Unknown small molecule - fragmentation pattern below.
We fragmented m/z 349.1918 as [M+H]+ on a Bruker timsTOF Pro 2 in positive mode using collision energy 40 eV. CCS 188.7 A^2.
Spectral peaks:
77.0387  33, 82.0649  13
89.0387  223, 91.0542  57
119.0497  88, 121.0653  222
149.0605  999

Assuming [M+H]+, what neutral mass results? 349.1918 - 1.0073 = 348.1845 Da.
41 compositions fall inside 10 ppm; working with C22H24N2O2 (+2.1 ppm; RDBE 12).
Assigned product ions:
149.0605 C9H9O2+, loss of C13H16N2
121.0653 C8H9O+, loss of C14H16N2O
119.0497 C8H7O+, loss of C14H18N2O
91.0542 C7H7+, loss of C15H18N2O2; benzyl/tropylium
89.0387 C7H5+, loss of C15H20N2O2
77.0387 C6H5+, loss of C16H20N2O2; phenyl
Here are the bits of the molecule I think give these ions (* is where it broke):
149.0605 *C(=O)c1cccc(COC)c1
121.0653 *c1cccc(COC)c1
119.0497 *c1cccc(COC)c1
91.0542 *Cc1cccc(*)c1
Result: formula C22H24N2O2, SMILES COCc1cccc(C(=O)N2CCC(c3cc4ccccc4[nH]3)CC2)c1
